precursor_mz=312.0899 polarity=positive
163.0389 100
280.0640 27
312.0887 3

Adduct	[M+H]+
Candidate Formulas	C14H17NO5S (-0.4 ppm), C16H14N3O2P (+0.8 ppm), C7H12ClF2N9O (+1.6 ppm), C9H18ClN5O3S (+2.4 ppm), C15H18FNOS2 (+4.0 ppm); 26 CHNOPSFCl formulas within 5 ppm
Formula	C14H17NO5S
Fragments	280.0640 C13H14NO4S+; 163.0389 C9H7O3+
Neutral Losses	CH4O (methanol) to 280.0640
Rdbe	7
Smiles	N1(C(=O)c2ccccc2C(=O)OC)CCC(S(C)(=O)=O)C1
Instrument	Orbitrap ID-X
Collision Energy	NCE 20%
